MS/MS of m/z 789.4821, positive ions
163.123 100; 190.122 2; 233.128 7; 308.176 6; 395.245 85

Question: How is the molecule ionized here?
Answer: [2M+H]+
Question: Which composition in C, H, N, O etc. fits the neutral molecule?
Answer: C23H30N4O2
Question: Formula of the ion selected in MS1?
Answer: C46H61N8O4+
Question: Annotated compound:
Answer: N-({4-[(morpholin-4-yl)methyl]phenyl}methyl)-4-phenylpiperazine-1-carboxamide
Question: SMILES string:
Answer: c1cc(CNC(=O)N2CCN(c3ccccc3)CC2)ccc1CN1CCOCC1
Question: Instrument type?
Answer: Bruker timsTOF Pro 2
Question: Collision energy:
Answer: stepped 20/40/60 eV
Question: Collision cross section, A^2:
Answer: 283.7
